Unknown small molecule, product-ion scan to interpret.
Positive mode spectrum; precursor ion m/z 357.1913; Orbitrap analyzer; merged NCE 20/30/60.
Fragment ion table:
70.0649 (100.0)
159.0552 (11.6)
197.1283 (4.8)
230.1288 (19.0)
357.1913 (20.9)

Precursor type [M+H]+; M(neutral) = 357.1913 - 1.0073 = 356.1840 Da.
Tolerance 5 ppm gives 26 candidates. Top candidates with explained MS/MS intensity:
C13H25N8O2P +0.6 ppm, 100%
C12H21FN10O2 +2.0 ppm, 100%
C19H24N4O3 -2.3 ppm, 100%
C17H23F3N4O +4.6 ppm, 96%
Rather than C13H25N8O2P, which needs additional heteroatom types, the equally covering C19H24N4O3 is selected (-2.3 ppm, RDBE 10).
Breaking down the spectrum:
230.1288 C13H16N3O+, loss of C6H9NO2
197.1283 C10H17N2O2+, loss of C9H8N2O
159.0552 C9H7N2O+, loss of C10H18N2O2
70.0649 C4H8N+, loss of C15H17N3O3; pyrrolinium (proline/pyrrolidine immonium)
Substructures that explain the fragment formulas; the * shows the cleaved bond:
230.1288 *N1CCCC1c1nc(-c2cccc(C)c2)no1
197.1283 *C1CCCN1C(=O)NCC1CCCO1
159.0552 *c1nc(-c2cccc(C)c2)no1
70.0649 *C1CCCN1*
Structure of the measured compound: 2-[3-(3-METHYLPHENYL)-1,2,4-OXADIAZOL-5-YL]-N-[(OXOLAN-2-YL)METHYL]PYRROLIDINE-1-CARBOXAMIDE, C19H24N4O3, Cc1cccc(-c2noc(C3CCCN3C(=O)NCC3CCCO3)n2)c1.
